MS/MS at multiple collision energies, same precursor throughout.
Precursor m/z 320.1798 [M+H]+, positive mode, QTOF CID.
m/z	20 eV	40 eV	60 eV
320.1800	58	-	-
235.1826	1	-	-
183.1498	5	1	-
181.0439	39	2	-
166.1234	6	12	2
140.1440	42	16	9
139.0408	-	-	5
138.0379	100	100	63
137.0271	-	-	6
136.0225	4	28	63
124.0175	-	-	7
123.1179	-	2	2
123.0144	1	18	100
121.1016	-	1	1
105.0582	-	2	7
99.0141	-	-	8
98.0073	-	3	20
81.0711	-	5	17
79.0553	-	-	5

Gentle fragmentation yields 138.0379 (C7H8NS+) as the main ion, while stronger fragmentation makes 123.0144 (C6H5NS+) the main ion.
Formula	C17H25N3OS
Smiles	O=C(NC(c1nccs1)C1CC1)N1CCC2(CCCCC2)C1
Name	N-[cyclopropyl(1,3-thiazol-2-yl)methyl]-2-azaspiro[4.5]decane-2-carboxamide
